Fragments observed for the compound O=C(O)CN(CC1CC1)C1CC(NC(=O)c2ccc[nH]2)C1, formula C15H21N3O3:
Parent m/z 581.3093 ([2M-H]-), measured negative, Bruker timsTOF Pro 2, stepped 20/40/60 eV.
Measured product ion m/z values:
BEGIN PEAKS
- 109.041, 5 "C5H5N2O-"
- 128.072, 10 "C6H10NO2-"
- 154.087, 2 "C8H12NO2-"
- 197.130, 2 "C10H17N2O2-"
- 290.152, 100 "C15H20N3O3-"
END PEAKS
